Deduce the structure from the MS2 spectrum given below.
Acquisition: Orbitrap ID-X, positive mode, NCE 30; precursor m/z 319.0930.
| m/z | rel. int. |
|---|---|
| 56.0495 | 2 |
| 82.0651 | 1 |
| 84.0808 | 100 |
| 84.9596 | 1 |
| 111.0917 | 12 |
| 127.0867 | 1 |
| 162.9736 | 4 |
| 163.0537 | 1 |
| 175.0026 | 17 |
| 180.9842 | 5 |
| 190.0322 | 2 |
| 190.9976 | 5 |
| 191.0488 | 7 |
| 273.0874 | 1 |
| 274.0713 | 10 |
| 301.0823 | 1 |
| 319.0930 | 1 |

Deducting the [M+H]+ adduct from the precursor gives 319.0930 - 1.0073 = 318.0857 Da.
5 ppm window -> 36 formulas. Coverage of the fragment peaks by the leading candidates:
C8H20ClN4O5P -0.8 ppm, 88%
C15H14N2O6 +1.7 ppm, 89%
C13H16F2N2O3S +2.4 ppm, 97%
C13H16F2N2O3S accounts for the largest share of fragment intensity and is selected (+2.4 ppm, RDBE 6).
Fragment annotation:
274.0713 C12H14F2NO2S+, loss of formamide (or NH3 + CO) (CH3NO)
191.0488 C6H11N2O3S+, loss of C7H6F2
175.0026 C7H5F2OS+, loss of C6H12N2O2
111.0917 C6H11N2+, loss of C7H6F2O3S
84.0808 C5H10N+, loss of C8H7F2NO3S
The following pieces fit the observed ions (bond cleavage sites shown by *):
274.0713 *CCCCC(*)NS(=O)(=O)c1cc(F)c(C)cc1F
191.0488 *S(=O)(=O)NC1CCCCNC1=O
We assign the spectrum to 2,5-difluoro-4-methyl-N-(2-oxoazepan-3-yl)benzene-1-sulfonamide, formula C13H16F2N2O3S, SMILES Cc1cc(F)c(S(=O)(=O)NC2CCCCNC2=O)cc1F.
